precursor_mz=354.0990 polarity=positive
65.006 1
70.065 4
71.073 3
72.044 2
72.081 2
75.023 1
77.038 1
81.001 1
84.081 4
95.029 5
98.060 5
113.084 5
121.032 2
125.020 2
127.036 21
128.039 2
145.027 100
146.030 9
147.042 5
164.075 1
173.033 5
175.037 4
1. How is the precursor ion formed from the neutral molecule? [M+H]+
2. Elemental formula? C14H18F3NO4S
3. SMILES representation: CC(CS(C)(=O)=O)N(C)C(=O)COc1ccc(C(F)(F)F)cc1
4. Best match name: N-(1-methanesulfonylpropan-2-yl)-N-methyl-2-[4-(trifluoromethyl)phenoxy]acetamide
5. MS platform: Bruker timsTOF Pro 2
6. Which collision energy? 60 eV
7. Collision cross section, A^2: 178.3
